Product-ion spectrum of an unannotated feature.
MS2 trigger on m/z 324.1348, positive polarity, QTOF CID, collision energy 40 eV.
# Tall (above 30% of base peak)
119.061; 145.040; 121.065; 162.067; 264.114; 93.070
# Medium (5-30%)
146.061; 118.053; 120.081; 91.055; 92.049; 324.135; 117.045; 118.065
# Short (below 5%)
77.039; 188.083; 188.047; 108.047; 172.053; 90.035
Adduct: [M+H]+
Formula: C18H17N3O3
Smiles: Cc1ccccc1C(CC(=O)O)NC(=O)c1ccc2[nH]ncc2c1
